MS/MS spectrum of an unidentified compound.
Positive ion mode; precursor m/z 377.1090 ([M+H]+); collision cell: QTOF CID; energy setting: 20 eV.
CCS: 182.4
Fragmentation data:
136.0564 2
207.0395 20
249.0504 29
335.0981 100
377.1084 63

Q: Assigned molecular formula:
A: C17H17FN4O3S
Q: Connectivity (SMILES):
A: CC(=O)N(c1ccc(F)cc1)c1nc(Cn2c(C(C)C)noc2=O)cs1
